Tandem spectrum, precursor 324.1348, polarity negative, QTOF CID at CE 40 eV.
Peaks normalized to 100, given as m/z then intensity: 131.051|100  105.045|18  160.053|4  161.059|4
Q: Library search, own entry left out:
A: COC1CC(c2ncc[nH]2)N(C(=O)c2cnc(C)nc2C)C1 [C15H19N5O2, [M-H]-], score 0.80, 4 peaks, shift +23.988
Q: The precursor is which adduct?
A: [M-H]-
Q: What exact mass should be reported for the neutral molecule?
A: 325.1426
Q: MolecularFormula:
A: C18H19N3O3
Q: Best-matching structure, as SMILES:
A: c1cnc(C2CC(OC)CN2C(=O)c2cc3cccc(C)c3o2)[nH]1
Q: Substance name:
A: 2-[(4R)-4-methoxy-1-(7-methyl-1-benzofuran-2-carbonyl)pyrrolidin-2-yl]-1H-imidazole
